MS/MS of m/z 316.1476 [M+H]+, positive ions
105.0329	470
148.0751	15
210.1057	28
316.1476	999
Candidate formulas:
C17H21N3OS (-0.7 ppm), C9H25N5O3S2 (+1.4 ppm), C9H23ClFN7S (-1.6 ppm), C11H24Cl2FN5 (+3.3 ppm); 15 CHNOPSFCl formulas within 5 ppm
Formula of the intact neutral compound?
C17H21N3OS
Parent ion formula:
C17H22N3OS+
Exercise: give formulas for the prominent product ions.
105.0329 C7H5O+
Lost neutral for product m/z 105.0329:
C10H17N3S
Which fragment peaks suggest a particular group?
105.0329 = benzoyl
Ring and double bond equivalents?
9
Suggested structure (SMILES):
CC(C)c1cnc(N2CCN(C(=O)c3ccccc3)CC2)s1
Instrument:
Orbitrap ID-X
Collision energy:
20% (normalized)
